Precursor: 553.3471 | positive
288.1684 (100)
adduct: [2M+Na]+
neutral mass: 265.1790
formula: C14H23N3O2
instrument: Bruker timsTOF Pro 2
collision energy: 40 eV
ccs: 238.8
